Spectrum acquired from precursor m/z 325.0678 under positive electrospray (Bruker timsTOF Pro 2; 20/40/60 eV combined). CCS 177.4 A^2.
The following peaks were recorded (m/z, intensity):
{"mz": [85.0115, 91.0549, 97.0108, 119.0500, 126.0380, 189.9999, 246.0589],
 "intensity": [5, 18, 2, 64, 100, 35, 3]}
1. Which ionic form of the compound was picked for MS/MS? [M+H]+
2. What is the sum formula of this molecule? C14H16N2O3S2
3. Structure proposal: CNS(=O)(=O)c1ccc(CNC(=O)c2ccccc2C)s1
